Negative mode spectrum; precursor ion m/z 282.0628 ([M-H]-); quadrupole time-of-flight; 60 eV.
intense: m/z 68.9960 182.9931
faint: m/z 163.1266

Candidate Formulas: C10H13ClF3N3O (+0.5 ppm), C13H9N5O3 (-1.6 ppm), C10H15F2NO4S (+3.9 ppm), C8H12F3N5OS (-4.9 ppm), C9H17NO7S (-8.8 ppm); 32 CHNOPSFCl formulas within 10 ppm
Formula: C10H13ClF3N3O
Smiles: FC(F)(F)c1nn(CC(=O)NCCC)c(C)c1Cl
Name: 2-[4-chloro-5-methyl-3-(trifluoromethyl)-1H-pyrazol-1-yl]-N-propylacetamide
